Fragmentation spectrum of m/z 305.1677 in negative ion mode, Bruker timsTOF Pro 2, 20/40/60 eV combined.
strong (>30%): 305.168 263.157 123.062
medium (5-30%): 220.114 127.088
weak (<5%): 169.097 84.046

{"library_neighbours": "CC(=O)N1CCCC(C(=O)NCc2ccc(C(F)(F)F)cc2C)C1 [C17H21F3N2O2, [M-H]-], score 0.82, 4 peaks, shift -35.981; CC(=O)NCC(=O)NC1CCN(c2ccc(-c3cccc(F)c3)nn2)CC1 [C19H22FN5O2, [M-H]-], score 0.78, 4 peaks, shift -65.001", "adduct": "[M-H]-", "candidate_formulas": "C17H23FN2O2 (+2.0 ppm), C7H21F3N8O2 (+3.3 ppm), C12H24ClFN6 (+4.8 ppm), C17H26N2OS (-5.3 ppm), C14H27FN2O2S (-9.0 ppm); 17 CHNOPSFCl formulas within 10 ppm", "formula": "C17H23FN2O2", "smiles": "CC(=O)N1CCC(C)(C(=O)NCCc2ccc(F)cc2C)C1"}
